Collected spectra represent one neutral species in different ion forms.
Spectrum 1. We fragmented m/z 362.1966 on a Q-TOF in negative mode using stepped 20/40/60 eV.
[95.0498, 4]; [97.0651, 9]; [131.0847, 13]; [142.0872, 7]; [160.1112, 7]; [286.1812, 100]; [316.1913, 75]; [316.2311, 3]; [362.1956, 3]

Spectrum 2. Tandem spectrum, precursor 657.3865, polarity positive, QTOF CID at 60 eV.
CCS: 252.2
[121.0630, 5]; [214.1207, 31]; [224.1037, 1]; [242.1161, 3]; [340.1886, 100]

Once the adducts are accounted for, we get 317.1984 from 362.1966 as [M+HCOO]-, 317.1986 from 657.3865 as [2M+Na]+.
FORMULA	C19H27NO3
FRAGMENTS	from the [M+HCOO]- precursor, 316.1913 C19H26NO3-; 286.1812 C18H24NO2-; 142.0872 C7H12NO2-; 131.0847 C10H11-; 97.0651 C6H9O-
SMILES	O=C(N1CCCC(CO)(c2ccccc2)C1)C1(O)CCCCC1
